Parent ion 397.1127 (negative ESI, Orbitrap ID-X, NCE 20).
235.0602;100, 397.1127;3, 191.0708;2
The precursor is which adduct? [M-H]-
Mass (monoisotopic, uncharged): 398.1213
Which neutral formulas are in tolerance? C10H25F2N4O6PS (-0.2 ppm), C21H20FN2O3P (+1.1 ppm), C12H26ClF3N4OS2 (+2.8 ppm), C18H22O10 (-3.3 ppm), C14H19ClN8O4 (-4.5 ppm); 93 CHNOPSFCl formulas within 5 ppm
Top-ranked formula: C18H22O10
Which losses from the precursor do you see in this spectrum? C6H10O5 (an anhydrohexose) to 235.0602
How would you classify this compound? Carbohydrates and carbohydrate conjugates
Can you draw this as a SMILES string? COc1cc2occc2c(OC2OC(CO)C(O)C(O)C2O)c1CCC(=O)O
